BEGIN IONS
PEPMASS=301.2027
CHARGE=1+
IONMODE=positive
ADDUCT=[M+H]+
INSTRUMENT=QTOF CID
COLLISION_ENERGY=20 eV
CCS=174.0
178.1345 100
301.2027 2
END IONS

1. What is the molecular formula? C17H24N4O
2. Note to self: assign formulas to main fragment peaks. 178.1345 C10H16N3+
3. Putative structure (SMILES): O=C(NC1C=CCCC1)N1CCN(Cc2ccccn2)CC1
4. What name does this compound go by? N-(cyclohex-2-en-1-yl)-4-[(pyridin-2-yl)methyl]piperazine-1-carboxamide
